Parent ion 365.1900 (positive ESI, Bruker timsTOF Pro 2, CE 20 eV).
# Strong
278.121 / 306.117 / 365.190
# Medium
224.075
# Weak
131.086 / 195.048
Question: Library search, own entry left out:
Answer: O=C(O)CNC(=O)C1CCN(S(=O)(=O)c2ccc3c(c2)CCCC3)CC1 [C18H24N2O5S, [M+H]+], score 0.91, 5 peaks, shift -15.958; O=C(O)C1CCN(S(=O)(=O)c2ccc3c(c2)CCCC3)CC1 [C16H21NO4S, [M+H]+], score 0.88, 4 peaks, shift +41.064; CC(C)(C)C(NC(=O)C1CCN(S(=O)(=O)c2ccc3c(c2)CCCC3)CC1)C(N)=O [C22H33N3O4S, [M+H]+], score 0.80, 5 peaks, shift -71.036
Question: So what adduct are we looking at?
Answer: [M+H]+
Question: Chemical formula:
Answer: C19H28N2O3S
Question: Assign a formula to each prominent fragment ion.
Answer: 306.117 C16H20NO3S+, 278.121 C15H20NO2S+, 224.075 C11H14NO2S+, 195.048 C10H11O2S+
Question: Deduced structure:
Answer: CCCNC(=O)C1CCN(S(=O)(=O)c2ccc3c(c2)CCCC3)CC1
